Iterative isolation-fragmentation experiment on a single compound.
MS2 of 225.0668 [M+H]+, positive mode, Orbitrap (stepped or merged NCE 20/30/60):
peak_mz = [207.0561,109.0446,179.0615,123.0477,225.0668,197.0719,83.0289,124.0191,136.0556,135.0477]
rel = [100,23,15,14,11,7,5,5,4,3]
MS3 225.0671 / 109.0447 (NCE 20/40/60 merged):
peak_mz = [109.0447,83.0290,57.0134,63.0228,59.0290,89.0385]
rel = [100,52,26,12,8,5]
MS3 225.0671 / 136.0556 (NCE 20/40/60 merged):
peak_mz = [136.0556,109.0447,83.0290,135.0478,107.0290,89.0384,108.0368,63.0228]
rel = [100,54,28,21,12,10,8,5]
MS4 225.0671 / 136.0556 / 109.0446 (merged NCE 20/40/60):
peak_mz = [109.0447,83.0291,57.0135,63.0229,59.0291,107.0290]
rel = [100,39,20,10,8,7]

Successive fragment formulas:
C10H10FN2O3+, minus C2H3NO3 gives C8H7FN+, minus CHN gives C7H6F+
Q: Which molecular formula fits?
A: C10H9FN2O3
Q: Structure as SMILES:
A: O=C(O)c1cc(N2CCNC2=O)ccc1F
Q: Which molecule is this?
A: 2-fluoro-5-(2-oxoimidazolidin-1-yl)benzoic acid
